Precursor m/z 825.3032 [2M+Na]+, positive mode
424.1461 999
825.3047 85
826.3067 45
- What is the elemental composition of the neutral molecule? C18H22F3N3O4
- Elemental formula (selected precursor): C36H44F6N6NaO8+
- Which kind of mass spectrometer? Bruker timsTOF Pro 2
- Collision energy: 20 eV
- Collision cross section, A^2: 267.6
